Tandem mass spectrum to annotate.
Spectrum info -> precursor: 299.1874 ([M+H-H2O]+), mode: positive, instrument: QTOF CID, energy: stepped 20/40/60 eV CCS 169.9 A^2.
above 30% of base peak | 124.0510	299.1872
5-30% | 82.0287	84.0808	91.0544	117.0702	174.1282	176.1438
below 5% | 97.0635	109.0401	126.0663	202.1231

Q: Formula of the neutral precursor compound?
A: C17H24N4O2
Q: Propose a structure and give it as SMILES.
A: Cc1ccc(C(=O)N2CCN(CCN3CCNC3=O)CC2)cc1
